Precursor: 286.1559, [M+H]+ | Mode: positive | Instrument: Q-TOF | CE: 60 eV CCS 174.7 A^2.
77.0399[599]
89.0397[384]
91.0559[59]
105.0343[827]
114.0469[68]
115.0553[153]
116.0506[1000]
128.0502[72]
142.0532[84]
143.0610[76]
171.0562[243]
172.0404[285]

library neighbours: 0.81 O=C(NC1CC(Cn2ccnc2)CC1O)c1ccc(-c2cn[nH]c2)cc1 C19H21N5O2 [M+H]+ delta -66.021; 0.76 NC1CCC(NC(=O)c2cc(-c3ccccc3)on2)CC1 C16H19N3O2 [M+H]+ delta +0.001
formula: C16H19N3O2
diagnostic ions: 77.0399 = phenyl
smiles: CCN1CCN(C(=O)c2cc(-c3ccccc3)on2)CC1
